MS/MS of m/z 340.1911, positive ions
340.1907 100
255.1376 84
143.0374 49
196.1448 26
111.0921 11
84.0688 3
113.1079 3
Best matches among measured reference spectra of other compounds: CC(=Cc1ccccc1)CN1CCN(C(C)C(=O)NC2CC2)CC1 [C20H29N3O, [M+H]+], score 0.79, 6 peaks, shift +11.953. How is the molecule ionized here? [M+H]+. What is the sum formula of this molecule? C16H26ClN5O. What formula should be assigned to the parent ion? C16H27ClN5O+. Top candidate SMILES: C1CN(Cc2c(Cl)c(C)nn2C)CCN1C(C)C(=O)NC1CC1. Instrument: Bruker timsTOF Pro 2. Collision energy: 20 eV.
